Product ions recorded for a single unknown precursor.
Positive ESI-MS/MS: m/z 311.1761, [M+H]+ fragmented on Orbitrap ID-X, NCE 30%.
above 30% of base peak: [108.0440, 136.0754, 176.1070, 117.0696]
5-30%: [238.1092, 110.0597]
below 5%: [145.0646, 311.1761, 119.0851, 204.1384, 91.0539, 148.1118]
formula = C19H22N2O2
smiles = CCOc1ncccc1CN(C)C(=O)C1(c2ccccc2)CC1
name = N-[(2-ETHOXYPYRIDIN-3-YL)METHYL]-N-METHYL-1-PHENYLCYCLOPROPANE-1-CARBOXAMIDE
